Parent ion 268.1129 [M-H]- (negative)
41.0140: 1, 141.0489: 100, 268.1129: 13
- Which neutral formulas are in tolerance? C12H16F5N (-0.4 ppm), C20H15N (-1.0 ppm), C12H19N3O2S (+1.4 ppm), C7H20ClN7S (+4.6 ppm); 10 CHNOPSFCl formulas within 5 ppm
- Which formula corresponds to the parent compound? C12H19N3O2S
- how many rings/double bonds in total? 5
- Give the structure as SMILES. C(NC(=O)Nc1nc(CC)c(C)s1)C1CCCO1
- Instrument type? Orbitrap ID-X
- CE: NCE 20
